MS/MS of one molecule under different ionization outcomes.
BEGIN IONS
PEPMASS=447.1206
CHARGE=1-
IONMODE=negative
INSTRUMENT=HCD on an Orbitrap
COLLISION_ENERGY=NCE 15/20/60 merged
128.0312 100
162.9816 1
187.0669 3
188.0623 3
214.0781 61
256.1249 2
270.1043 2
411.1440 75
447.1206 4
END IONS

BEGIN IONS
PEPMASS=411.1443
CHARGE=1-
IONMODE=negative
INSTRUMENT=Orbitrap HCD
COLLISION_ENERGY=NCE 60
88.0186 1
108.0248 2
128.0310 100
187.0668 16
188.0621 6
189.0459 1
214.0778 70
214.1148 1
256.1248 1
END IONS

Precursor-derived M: 412.1512 from 447.1206 as [M+Cl]-; 412.1516 from 411.1443 as [M-H]-.
{"formula": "C22H19F3N4O", "fragments": "from the [M+Cl]- precursor, 411.1440 C22H18F3N4O-; 214.0781 C12H9FN3-; 187.0669 C11H8FN2-; 128.0312 C6H4F2N-", "smiles": "O=C(Nc1cc(F)cc(F)c1)C1CCCN(c2ccnc(-c3ccc(F)cc3)n2)C1"}
